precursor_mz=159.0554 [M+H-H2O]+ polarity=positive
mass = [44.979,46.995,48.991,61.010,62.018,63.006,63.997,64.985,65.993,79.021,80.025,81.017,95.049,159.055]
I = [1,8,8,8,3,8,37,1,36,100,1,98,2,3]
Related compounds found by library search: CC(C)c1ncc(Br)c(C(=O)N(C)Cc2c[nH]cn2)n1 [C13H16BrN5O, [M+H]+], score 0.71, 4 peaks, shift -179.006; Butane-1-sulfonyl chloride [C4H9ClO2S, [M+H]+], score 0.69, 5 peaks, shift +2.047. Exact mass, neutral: 176.0586. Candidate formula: C9H8N2O2. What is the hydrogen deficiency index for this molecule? 7. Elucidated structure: [nH]1nc(C(=O)O)c2cc(C)ccc12. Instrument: Orbitrap ID-X. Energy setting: NCE 15/20/60 merged.
